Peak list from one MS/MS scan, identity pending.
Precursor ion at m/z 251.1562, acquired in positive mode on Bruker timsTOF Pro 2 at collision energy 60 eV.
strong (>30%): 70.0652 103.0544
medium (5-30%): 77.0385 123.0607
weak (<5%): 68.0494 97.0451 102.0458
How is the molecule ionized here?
[M+H]+
Monoisotopic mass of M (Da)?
250.1481
Which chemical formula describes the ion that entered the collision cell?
C14H20FN2O+
Assign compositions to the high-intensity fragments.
103.0544 C8H7+; 77.0385 C6H5+; 70.0652 C4H8N+
Peak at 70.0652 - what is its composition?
C4H8N+
Which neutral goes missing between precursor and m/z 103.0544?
C6H13FN2O
Key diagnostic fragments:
77.0385 = phenyl, 70.0652 = pyrrolinium (proline/pyrrolidine immonium)
Based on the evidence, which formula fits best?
C14H19FN2O
Calculate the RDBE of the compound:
6
Which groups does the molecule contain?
amide, secondary amine, benzene ring, pyrrolidine, aryl fluoride
Structural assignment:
O=C(C1CCCN1)N(C)CCc1ccccc1F
